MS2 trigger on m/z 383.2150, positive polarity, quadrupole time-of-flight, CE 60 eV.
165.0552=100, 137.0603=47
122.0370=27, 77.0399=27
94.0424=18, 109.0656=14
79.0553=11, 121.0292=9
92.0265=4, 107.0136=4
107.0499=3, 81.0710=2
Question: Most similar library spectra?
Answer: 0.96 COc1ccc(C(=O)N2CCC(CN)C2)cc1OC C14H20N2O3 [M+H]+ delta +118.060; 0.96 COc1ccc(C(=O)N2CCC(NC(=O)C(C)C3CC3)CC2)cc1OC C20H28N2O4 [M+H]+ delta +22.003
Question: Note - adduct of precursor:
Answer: [M+H]+
Question: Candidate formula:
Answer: C20H28F2N2O3
Question: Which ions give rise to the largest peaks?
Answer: 165.0552 C9H9O3+
Question: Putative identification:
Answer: N-[1-(3,3-difluorocyclobutyl)ethyl]-1-(3,4-dimethoxybenzoyl)piperidin-4-amine
Question: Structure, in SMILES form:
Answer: COc1ccc(C(=O)N2CCC(NC(C)C3CC(F)(F)C3)CC2)cc1OC
